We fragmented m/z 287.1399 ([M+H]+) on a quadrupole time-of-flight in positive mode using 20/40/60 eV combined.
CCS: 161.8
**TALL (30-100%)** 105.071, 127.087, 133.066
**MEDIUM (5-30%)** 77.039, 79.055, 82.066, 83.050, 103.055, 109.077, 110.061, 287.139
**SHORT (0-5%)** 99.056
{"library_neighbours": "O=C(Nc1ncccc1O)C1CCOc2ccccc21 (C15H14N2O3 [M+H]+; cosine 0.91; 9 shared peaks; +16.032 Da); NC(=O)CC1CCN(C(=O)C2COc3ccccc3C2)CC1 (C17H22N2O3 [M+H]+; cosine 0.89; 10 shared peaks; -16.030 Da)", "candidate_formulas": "C14H23O4P (-2.7 ppm), C16H18N2O3 (+3.1 ppm), C15H23ClO3 (-3.3 ppm), C14H20F2N2S (+3.8 ppm), C13H22ClF3O (+5.2 ppm); 30 CHNOPSFCl formulas within 10 ppm", "formula": "C16H18N2O3", "groups": "benzene ring", "name": "5-(7-methyl-2,3-dihydro-1-benzofuran-2-yl)-3-(oxan-4-yl)-1,2,4-oxadiazole", "smiles": "Cc1cccc2c1OC(c1nc(C3CCOCC3)no1)C2"}
